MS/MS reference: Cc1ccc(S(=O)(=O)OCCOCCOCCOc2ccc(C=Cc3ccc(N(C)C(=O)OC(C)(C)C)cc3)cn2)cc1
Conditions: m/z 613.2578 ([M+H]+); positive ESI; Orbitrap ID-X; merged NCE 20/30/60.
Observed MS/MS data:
```text
(199.0423 100)
(297.1236 55)
(253.1337 48)
(109.0649 44)
(91.0543 43)
(155.0162 33)
(227.1182 32)
(119.0605 28)
```
